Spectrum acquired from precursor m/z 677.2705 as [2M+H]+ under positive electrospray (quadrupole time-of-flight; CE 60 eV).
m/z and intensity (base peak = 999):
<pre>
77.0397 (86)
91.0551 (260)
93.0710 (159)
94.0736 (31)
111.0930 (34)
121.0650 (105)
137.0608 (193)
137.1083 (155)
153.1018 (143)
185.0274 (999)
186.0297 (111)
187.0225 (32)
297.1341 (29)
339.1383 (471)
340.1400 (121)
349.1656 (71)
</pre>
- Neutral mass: 338.1300
- What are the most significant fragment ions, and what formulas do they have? 185.0274 C8H9O3S+; 153.1018 C8H13N2O+; 137.1083 C8H13N2+; 121.0650 C8H9O+; 111.0930 C6H11N2+; 93.0710 C7H9+; 91.0551 C7H7+; 77.0397 C6H5+
- m/z 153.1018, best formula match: C8H13N2O+
- Which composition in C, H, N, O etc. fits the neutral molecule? C16H22N2O4S
- What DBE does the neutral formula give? 7
- Can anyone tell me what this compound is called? 8-(2-methoxy-5-methylbenzenesulfonyl)-2,8-diazaspiro[4.5]decan-3-one
- 2D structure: COc1ccc(C)cc1S(=O)(=O)N1CCC2(CC1)CNC(=O)C2
